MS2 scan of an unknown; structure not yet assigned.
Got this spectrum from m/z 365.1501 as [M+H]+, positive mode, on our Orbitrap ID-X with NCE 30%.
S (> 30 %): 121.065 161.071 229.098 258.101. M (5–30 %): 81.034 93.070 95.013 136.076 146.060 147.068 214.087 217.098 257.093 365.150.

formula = C21H20N2O4
smiles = Cc1ccc(OCC(=O)Nc2ccc(NC(=O)c3ccco3)c(C)c2)cc1
